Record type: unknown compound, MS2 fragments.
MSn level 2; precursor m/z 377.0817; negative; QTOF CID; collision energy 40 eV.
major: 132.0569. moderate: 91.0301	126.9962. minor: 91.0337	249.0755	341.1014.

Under [M-H]-, neutral M equals 377.0817 + 1.0073 = 378.0890 Da.
Taking C20H15ClN4O2 from the 163 candidates at 10 ppm (+1.6 ppm error, RDBE 15).
Given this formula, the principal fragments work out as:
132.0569 C7H6N3-, loss of C13H8ClNO2
126.9962 C6H4ClO-, loss of C14H10N4O
The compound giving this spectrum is N-[2-(2-chlorophenoxy)phenyl]-3-methyl-[1,2,4]triazolo[4,3-a]pyridine-6-carboxamide, C20H15ClN4O2, SMILES Cc1nnc2ccc(C(=O)Nc3ccccc3Oc3ccccc3Cl)cn12.
